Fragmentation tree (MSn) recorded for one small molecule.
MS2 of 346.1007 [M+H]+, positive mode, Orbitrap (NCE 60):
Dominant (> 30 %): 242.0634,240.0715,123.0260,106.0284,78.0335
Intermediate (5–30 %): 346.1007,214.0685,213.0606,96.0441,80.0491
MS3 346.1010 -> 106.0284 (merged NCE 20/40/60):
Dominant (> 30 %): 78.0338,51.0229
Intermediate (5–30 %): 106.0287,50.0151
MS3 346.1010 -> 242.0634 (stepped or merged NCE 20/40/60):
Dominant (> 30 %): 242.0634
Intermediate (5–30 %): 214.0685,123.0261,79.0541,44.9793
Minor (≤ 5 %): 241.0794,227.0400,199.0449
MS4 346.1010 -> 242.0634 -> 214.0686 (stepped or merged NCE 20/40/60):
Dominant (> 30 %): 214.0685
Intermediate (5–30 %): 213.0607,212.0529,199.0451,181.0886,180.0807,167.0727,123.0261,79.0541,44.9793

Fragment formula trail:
C20H16N3OS+ -(C14H12N2S)-> C6H4NO+
Formula: C20H15N3OS
Smiles: Cc1ccc2nc(-c3ccc(NC(=O)c4cccnc4)cc3)sc2c1
Name: N-[4-(6-methyl-1,3-benzothiazol-2-yl)phenyl]pyridine-3-carboxamide
